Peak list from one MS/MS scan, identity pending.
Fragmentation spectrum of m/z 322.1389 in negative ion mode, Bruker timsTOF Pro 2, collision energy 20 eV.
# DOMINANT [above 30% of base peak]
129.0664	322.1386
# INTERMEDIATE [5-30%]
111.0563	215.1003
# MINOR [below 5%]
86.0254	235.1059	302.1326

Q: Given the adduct [M-H]-, what is the neutral mass? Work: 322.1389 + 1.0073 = 323.1462 Da.
formula_candidates=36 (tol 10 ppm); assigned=C13H20F3N3O3; error=+1.5 ppm; rdbe=4
The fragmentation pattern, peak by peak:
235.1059 C10H14F3N2O-, loss of C3H5NO2
215.1003 C10H13F2N2O-, loss of C3H6FNO2
129.0664 C5H9N2O2-, loss of C8H10F3NO
111.0563 C5H7N2O-, loss of C8H12F3NO2
86.0254 C3H4NO2-, loss of C10H15F3N2O
Pretty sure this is N4-(1-cyclopentyl-2,2,2-trifluoroethyl)morpholine-2,4-dicarboxamide, C13H20F3N3O3, SMILES NC(=O)C1CN(C(=O)NC(C2CCCC2)C(F)(F)F)CCO1.
